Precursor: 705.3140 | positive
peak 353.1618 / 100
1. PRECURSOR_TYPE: [2M+H]+
2. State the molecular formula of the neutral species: C19H20N4O3
3. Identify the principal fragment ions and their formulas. 353.1618 C19H21N4O3+
4. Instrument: Bruker timsTOF Pro 2
5. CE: 40 eV
6. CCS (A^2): 252.2
